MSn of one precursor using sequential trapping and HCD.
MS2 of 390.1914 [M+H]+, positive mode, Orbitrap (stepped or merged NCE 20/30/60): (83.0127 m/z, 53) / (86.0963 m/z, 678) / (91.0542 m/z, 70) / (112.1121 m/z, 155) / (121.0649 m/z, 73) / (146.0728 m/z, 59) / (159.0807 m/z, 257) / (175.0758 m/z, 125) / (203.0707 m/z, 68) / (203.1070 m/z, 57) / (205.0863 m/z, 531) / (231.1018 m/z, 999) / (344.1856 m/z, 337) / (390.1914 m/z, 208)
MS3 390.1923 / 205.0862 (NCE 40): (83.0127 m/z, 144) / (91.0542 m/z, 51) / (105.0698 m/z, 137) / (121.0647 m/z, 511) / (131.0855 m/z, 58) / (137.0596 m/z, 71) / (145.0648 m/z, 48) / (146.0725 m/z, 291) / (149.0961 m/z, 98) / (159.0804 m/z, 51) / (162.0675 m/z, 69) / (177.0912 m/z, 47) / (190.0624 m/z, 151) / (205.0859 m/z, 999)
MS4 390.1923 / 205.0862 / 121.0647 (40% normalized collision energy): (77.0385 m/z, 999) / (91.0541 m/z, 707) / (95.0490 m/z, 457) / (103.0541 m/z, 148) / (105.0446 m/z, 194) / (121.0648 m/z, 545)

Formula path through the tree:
C21H28NO6+, minus C9H15NO3 gives C12H13O3+, minus C4H4O2 gives C8H9O+
formula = C21H27NO6
class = Carboxylic acids and derivatives
smiles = C(C(C)C)C(NC(=O)C(C)Oc1ccc2c(CC)cc(=O)oc2c1C)C(=O)O
name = EiM07-16861
